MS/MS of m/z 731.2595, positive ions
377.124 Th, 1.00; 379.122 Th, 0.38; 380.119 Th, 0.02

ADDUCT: [2M+Na]+
NEUTRAL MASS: 354.1346
FORMULA: C17H23ClN2O4
INSTRUMENT: Bruker timsTOF Pro 2
COLLISION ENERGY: 40 eV
CCS: 257.7
